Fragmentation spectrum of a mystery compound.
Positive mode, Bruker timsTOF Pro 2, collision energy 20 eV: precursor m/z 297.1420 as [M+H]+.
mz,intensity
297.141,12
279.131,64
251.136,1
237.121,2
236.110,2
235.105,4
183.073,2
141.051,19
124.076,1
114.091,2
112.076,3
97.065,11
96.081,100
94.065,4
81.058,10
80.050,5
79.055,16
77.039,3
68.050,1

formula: C15H18F2N2O2
smiles: O=C(NCCc1cccc(F)c1F)N1CC(O)(C2CC2)C1
